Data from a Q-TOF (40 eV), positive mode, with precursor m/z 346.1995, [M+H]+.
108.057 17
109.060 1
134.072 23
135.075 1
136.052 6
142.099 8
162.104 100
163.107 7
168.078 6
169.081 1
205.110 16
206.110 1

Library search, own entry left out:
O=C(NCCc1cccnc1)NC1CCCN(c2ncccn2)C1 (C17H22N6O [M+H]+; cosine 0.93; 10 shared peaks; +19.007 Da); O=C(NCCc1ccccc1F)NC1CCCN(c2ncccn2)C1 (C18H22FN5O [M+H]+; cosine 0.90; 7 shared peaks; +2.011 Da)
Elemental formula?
C16H23N7O2
Groups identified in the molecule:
methoxy, urea, piperidine, pyrazole, pyrimidine
Candidate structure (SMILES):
c1ccnc(N2CCCC(NC(=O)Nc3cnn(CCOC)c3)C2)n1
